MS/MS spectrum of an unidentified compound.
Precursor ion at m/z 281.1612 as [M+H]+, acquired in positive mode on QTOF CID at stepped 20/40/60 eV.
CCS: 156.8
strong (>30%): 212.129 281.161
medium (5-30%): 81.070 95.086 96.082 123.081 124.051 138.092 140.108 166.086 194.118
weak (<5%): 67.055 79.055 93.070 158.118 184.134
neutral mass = 280.1535
formula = C13H20N4O3
smiles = O=C(O)CCC1CCCN(C(=O)CCn2cncn2)C1
